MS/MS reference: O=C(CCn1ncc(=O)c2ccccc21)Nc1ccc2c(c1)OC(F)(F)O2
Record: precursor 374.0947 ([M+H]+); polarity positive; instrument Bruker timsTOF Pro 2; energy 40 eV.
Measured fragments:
[92.050, 5]
[106.029, 3]
[106.066, 3]
[132.045, 19]
[134.060, 6]
[146.061, 4]
[147.056, 100]
[159.056, 20]
[162.053, 3]
[164.051, 3]
[172.022, 84]
[186.036, 4]
[200.017, 39]
[208.042, 76]
[228.048, 27]
[354.092, 6]
Collision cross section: 186.8
